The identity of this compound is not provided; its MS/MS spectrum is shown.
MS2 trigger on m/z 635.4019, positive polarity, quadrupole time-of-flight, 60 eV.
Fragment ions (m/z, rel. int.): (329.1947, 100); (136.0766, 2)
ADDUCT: [2M+Na]+
FORMULA: C16H26N4O2
SMILES: COC1CC(C(=O)Nc2cc(C3CCCC3)nn2C)N(C)C1
